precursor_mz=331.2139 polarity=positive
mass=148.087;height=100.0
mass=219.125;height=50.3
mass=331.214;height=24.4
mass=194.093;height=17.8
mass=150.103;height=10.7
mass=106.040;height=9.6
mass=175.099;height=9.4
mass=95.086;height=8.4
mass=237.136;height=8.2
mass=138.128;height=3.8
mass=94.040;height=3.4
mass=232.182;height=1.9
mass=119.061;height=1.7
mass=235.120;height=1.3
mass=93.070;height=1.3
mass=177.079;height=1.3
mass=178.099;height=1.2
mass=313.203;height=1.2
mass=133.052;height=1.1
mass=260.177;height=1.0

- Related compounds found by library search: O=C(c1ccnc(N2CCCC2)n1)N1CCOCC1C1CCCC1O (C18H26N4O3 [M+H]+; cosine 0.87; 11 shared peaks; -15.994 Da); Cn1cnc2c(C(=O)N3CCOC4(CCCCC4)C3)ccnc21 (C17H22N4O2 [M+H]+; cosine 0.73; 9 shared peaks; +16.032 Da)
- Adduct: [M+H]+
- Elemental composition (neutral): C18H26N4O2
- Write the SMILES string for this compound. O=C(c1ccnc(N2CCCC2)n1)N1CCOCC2(CCCC2)C1
- What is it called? 10-[2-(pyrrolidin-1-yl)pyrimidine-4-carbonyl]-7-oxa-10-azaspiro[4.6]undecane
- MS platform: Bruker timsTOF Pro 2
- CE: 40 eV
- Collision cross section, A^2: 184.2
